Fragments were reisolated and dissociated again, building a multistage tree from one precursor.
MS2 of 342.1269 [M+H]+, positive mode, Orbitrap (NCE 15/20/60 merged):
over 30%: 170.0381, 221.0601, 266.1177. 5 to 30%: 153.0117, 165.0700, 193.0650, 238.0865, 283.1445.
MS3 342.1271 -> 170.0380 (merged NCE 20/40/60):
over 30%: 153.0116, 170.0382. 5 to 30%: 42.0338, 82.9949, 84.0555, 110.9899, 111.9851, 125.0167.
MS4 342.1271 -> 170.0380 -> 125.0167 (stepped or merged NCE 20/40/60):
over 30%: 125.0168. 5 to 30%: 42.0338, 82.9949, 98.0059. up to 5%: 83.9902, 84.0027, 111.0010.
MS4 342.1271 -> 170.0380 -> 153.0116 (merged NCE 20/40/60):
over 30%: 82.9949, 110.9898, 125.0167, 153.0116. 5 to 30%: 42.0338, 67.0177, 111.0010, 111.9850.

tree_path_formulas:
C18H20N3O2S+ -(C12H12O)-> C6H8N3OS+ -(CH3NO)-> C5H5N2S+
C18H20N3O2S+ -(C12H12O)-> C6H8N3OS+ -(H3N)-> C6H5N2OS+
Composition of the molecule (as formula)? C18H19N3O2S. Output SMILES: CCOc1ccc2ccccc2c1C1NC(=S)NC(C)=C1C(N)=O. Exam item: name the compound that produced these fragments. 4-(2-ethoxy-1-naphthyl)-6-methyl-2-thioxo-1,2,3,4-tetrahydro-5-pyrimidinecarboxamide.
